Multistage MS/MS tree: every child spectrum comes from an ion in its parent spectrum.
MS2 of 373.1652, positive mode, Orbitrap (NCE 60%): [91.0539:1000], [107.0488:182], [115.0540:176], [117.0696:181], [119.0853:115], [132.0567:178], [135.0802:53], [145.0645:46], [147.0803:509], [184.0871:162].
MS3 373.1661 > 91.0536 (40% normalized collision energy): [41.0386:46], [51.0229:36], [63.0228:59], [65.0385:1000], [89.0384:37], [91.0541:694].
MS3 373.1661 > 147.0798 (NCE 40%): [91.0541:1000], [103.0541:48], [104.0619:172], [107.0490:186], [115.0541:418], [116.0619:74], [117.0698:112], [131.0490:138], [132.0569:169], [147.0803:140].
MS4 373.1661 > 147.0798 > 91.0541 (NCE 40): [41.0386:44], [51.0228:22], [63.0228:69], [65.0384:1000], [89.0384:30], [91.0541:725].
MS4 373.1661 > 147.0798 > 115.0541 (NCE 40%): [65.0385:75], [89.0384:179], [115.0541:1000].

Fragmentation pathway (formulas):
C22H21N4O2+ -(C15H14N4O2)-> C7H7+
C22H21N4O2+ -(C12H10N4O)-> C10H11O+ -(C3H4O)-> C7H7+
C22H21N4O2+ -(C12H10N4O)-> C10H11O+ -(CH4O)-> C9H7+
1. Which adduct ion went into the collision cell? [M+H]+
2. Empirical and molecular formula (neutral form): C22H20N4O2
3. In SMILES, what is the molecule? c1(-c2cccc(-c3noc(C4(c5ccc(OC)cc5)CC4)n3)c2)ccnn1C
